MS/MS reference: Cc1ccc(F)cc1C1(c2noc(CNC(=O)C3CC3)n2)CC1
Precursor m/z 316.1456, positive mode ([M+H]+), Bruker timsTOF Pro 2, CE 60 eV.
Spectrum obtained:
mz: 69.035,109.046,127.055,133.045,134.041,134.053,135.048,136.057,146.053,147.061,148.058,149.065,159.048,161.054,162.072,163.069,174.072,176.075
abundance: 8,100,25,28,13,21,9,12,27,27,52,40,13,25,12,11,13,33
CCS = 169.9
